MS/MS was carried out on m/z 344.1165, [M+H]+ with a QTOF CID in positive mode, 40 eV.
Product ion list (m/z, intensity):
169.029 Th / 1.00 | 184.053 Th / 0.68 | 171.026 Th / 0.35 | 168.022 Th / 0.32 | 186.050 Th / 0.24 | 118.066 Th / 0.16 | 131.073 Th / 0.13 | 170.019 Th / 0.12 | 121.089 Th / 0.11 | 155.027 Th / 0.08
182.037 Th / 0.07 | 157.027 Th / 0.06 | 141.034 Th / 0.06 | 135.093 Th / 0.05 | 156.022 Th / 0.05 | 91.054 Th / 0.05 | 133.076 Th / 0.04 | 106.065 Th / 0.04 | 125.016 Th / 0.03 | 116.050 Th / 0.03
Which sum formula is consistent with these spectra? C18H18ClN3O2
Give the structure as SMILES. COc1cc(Cl)c(C)cc1NCc1nc(-c2ccccc2C)no1
